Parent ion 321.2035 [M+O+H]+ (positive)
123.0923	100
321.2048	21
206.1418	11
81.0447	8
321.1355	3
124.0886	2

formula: C15H24N6O
groups: methoxy; tertiary amine; pyrrolidine; pyrazole
smiles: COC1CC(c2nncn2C)N(Cc2cnn(C(C)C)c2)C1
instrument: Bruker timsTOF Pro 2
collision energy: 20 eV
ccs: 182.1
